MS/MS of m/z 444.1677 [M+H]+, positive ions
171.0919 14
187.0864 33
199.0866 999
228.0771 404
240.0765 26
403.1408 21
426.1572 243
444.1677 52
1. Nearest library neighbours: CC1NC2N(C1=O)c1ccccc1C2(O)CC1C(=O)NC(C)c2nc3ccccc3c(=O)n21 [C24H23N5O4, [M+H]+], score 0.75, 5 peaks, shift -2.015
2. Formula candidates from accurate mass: C15H27ClF5N3O4 (-1.4 ppm), C11H28F3N7O4S2 (+1.8 ppm), C24H21N5O4 (+2.4 ppm), C26H28Cl2FN (+4.8 ppm); 95 CHNOPSFCl formulas within 5 ppm
3. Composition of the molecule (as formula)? C24H21N5O4
4. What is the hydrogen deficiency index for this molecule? 17
5. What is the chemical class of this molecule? Benzodiazines
6. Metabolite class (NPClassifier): Alkaloids > Anthranilic acid alkaloids
7. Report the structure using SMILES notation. CC1C(=O)N2c3ccccc3C3(O)CC4C(=O)NC(C)(c5nc6ccccc6c(=O)n54)N1C23
8. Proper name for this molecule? BRD-K35234321-001-01-9
9. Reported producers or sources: Aspergillus fumigatus
10. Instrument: Orbitrap ID-X
11. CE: NCE 15%
